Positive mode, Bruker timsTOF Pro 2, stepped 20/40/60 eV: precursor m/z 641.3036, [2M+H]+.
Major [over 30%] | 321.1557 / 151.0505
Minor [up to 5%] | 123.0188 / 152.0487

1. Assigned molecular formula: C15H20N4O4
2. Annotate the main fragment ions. 321.1557 C15H21N4O4+, 151.0505 C7H7N2O2+, 123.0188 C5H3N2O2+
3. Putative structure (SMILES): O=C(N)C12CCOCC1CN(C(=O)c1cnn3c1OCCC3)C2
4. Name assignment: (3aR,7aR)-2-{5H,6H,7H-pyrazolo[3,2-b][1,3]oxazine-3-carbonyl}-octahydropyrano[3,4-c]pyrrole-7a-carboxamide
